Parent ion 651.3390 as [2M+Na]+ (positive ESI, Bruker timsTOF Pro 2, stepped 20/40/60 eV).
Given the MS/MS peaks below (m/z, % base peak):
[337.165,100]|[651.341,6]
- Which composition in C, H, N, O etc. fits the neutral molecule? C17H22N4O2
